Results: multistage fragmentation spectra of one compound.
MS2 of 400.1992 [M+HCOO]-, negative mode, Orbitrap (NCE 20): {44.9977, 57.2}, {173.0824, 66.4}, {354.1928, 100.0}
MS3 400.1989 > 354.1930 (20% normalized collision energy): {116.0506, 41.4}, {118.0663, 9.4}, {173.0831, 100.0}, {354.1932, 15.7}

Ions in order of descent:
C20H26N5O4- -(CH2O2)-> C19H24N5O2-
What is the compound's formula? C19H25N5O2
Top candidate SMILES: Cc1ccc(-c2nnn(CC(=O)NC3CCCC34CCOCC4)n2)cc1
